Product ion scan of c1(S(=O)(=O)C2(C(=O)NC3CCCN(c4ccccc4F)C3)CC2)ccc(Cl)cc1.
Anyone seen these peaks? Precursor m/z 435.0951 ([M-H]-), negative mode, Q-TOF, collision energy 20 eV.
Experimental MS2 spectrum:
303.1072 100
371.1329 21
214.9932 13
174.9624 10 C6H4ClO2S-
435.0952 7 C21H21ClFN2O3S-
151.0314 3
